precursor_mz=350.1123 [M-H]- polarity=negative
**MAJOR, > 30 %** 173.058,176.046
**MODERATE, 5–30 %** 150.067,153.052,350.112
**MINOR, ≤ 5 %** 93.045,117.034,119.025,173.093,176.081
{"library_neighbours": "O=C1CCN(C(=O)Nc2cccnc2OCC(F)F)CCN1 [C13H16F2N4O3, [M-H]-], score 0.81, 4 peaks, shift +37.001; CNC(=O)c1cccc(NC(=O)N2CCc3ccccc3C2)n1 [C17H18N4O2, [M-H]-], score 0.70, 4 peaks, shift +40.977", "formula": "C17H16F3N3O2", "precursor_ion": "C17H15F3N3O2-", "fragments": "176.046 C8H6N3O2-; 173.058 C9H8F3-; 153.052 C9H7F2-; 150.067 C7H8N3O-; 93.045 C5H5N2-", "smiles": "c1nc(NC(=O)C(C)c2ccc(C(F)(F)F)cc2)ccc1C(=O)NC", "name": "N-methyl-6-{2-[4-(trifluoromethyl)phenyl]propanamido}pyridine-3-carboxamide", "instrument": "Orbitrap ID-X", "collision_energy": "20% (normalized)"}
